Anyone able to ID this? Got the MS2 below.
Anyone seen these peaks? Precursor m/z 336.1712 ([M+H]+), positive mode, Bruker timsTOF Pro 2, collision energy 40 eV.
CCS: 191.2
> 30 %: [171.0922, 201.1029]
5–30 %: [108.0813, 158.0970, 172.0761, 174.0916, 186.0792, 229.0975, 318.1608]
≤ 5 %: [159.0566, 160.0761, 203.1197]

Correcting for [M+H]+, the parent compound comes out at 336.1712 - 1.0073 = 335.1639 Da.
Searched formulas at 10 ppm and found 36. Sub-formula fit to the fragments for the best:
C20H21N3O2 +1.6 ppm, 98%
C17H22FN3O3 -1.8 ppm, 95%
C10H19F2N9O2 +2.8 ppm, 98%
C17H25N3O2S -8.4 ppm, 92%
Tie-break: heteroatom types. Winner C20H21N3O2 (+1.6 ppm, RDBE 12); runner-up C10H19F2N9O2 needs more element kinds.
Peak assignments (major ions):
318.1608 C20H20N3O+, loss of water (H2O)
229.0975 C13H13N2O2+, loss of C7H9N
201.1029 C12H13N2O+, loss of C8H9NO
186.0792 C11H10N2O+, loss of C9H12NO
172.0761 C11H10NO+, loss of C9H12N2O
171.0922 C11H11N2+, loss of C9H11NO2
159.0566 C9H7N2O+, loss of C11H15NO
108.0813 C7H10N+, loss of C13H12N2O2
The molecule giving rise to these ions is Cc1ccc(NC(=O)Cc2nc3ccc(C(C)C)cc3c(=O)[nH]2)cc1 (C20H21N3O2).
